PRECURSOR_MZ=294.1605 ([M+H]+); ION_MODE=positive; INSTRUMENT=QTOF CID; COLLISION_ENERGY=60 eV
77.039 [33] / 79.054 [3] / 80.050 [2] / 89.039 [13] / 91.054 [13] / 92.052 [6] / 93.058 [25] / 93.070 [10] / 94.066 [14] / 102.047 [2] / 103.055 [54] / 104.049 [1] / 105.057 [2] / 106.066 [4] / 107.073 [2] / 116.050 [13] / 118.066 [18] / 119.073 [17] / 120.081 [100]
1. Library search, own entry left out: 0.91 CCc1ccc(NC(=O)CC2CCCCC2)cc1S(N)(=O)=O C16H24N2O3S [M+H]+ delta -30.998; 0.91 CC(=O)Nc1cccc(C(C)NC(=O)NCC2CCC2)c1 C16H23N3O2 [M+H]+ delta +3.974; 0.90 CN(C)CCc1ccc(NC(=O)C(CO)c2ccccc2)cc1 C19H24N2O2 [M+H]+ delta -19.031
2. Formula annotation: C18H19N3O
3. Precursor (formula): C18H20N3O+
4. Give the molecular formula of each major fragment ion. 120.081 C8H10N+, 118.066 C8H8N+, 103.055 C8H7+, 93.058 C6H7N+, 77.039 C6H5+
5. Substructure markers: 91.054 = benzyl/tropylium; 77.039 = phenyl
6. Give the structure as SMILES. CC(=O)Nc1ccc(CCNCc2ccc(C#N)cc2)cc1
7. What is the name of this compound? N-[4-(2-{[(4-cyanophenyl)methyl]amino}ethyl)phenyl]acetamide
